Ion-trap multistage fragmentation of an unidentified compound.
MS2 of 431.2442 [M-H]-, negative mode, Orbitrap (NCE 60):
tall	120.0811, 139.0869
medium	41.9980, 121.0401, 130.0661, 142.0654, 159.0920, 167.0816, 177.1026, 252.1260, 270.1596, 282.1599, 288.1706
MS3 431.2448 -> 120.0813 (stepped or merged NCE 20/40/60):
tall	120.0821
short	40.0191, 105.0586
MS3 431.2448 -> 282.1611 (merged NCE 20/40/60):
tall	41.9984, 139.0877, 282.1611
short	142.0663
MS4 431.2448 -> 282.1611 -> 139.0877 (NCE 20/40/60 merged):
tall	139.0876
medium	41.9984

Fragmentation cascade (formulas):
C26H31N4O2- -(C18H21N3O2)-> C8H10N-
C26H31N4O2- -(C9H11NO)-> C17H20N3O- -(C10H9N)-> C7H11N2O-
Question: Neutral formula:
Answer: C26H32N4O2
Question: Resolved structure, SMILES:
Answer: Cc1cc(C)cc(NC(=O)CN2CCC(C(=O)NCCc3c[nH]c4ccccc34)CC2)c1
